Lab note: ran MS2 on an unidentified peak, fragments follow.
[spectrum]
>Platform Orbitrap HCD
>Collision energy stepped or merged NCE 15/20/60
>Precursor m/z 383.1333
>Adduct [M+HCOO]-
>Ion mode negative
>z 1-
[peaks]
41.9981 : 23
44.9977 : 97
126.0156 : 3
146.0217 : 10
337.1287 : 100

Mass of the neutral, [M+HCOO]- basis: 383.1333 - 44.9982 = 338.1351 Da
Formula: C16H17F3N4O, -1.0 ppm, RDBE 9 (one of 28 candidates at 5 ppm).
Peak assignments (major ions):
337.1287 C16H16F3N4O-, loss of formic acid from the adduct (CH2O2)
146.0217 C6H3F3N-, loss of C11H15N3O3
41.9981 CNO-, loss of C16H18F3N3O2; cyanate
The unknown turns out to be 2-{4-[(1H-imidazol-2-yl)methyl]piperidine-1-carbonyl}-3-(trifluoromethyl)pyridine; its formula is C16H17F3N4O and its SMILES is C1CN(C(=O)c2ncccc2C(F)(F)F)CCC1Cc1ncc[nH]1.
